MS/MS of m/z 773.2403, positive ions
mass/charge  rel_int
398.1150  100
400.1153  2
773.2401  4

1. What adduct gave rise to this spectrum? [2M+Na]+
2. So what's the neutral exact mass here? 375.1253
3. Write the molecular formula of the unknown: C18H21N3O4S
4. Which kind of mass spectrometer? Bruker timsTOF Pro 2
5. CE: 20 eV
6. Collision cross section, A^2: 269.1
